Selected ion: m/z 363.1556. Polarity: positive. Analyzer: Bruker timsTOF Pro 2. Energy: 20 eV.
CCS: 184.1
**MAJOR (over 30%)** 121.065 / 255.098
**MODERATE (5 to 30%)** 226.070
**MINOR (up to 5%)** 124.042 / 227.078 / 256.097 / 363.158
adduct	[M+H]+
formula	C18H22N2O6
fragments	255.098 C11H15N2O5+, 226.070 C10H12NO5+, 121.065 C8H9O+
diagnostic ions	121.065 = methoxybenzyl
smiles	COc1ccc(CN2CC(C(=O)N3CCOC(C(=O)O)C3)CC2=O)cc1
name	4-{1-[(4-methoxyphenyl)methyl]-5-oxopyrrolidine-3-carbonyl}morpholine-2-carboxylic acid
